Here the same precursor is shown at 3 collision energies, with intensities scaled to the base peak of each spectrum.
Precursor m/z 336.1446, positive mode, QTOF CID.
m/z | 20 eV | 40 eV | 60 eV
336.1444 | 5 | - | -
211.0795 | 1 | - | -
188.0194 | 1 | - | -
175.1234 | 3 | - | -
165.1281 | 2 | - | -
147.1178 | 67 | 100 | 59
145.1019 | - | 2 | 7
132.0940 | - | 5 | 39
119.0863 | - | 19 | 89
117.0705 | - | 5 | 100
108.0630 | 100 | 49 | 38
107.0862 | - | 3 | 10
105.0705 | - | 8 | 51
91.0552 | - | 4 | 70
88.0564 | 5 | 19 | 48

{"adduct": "[M+H]+", "fragments": "108.0630 C4H8F2N+, 91.0552 C4H8FO+, 88.0564 C4H7FN+", "formula": "C15H23F2NO3S", "smiles": "Cc1c(C)c(C)c(S(=O)(=O)N(CCO)CC(F)F)c(C)c1C", "name": "N-(2,2-difluoroethyl)-N-(2-hydroxyethyl)-2,3,4,5,6-pentamethylbenzene-1-sulfonamide"}
